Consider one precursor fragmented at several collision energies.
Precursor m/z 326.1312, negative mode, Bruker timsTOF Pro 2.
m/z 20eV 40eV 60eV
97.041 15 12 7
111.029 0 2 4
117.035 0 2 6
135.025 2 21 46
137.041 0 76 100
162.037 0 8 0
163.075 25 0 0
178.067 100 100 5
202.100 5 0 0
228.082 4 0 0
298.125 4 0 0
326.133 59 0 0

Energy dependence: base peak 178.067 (C10H9FNO-) at low CE -> 137.041 (C8H6FO-) at high CE.
{"adduct": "[M-H]-", "fragments": "178.067 C10H9FNO-, 137.041 C8H6FO-, 135.025 C8H4FO-, 97.041 C4H5N2O-", "formula": "C18H18FN3O2", "smiles": "C#CCCC1(CCC(=O)NC(C)c2cc3cc(F)ccc3o2)N=N1"}
